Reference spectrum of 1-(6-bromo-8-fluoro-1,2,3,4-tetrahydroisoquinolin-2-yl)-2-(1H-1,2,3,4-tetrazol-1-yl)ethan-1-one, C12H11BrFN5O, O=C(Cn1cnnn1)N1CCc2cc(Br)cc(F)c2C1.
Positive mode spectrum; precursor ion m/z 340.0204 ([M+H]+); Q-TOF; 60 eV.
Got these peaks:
intense (above 30% of base peak): 133.045 [C9H6F+], 134.052 [C9H7F+], 148.056 [C9H7FN+], 225.966 [C9H6BrFN+]. moderate (5-30%): 109.042, 135.050, 136.069 [C9H9F+], 147.047 [C9H6FN+], 149.064 [C9H8FN+], 162.072 [C10H9FN+], 163.079 [C10H10FN+], 227.984 [C9H8BrFN+]. faint (below 5%): 83.062, 102.050, 103.057, 126.033 [C9H4N+], 161.067, 200.969, 212.966, 241.994.
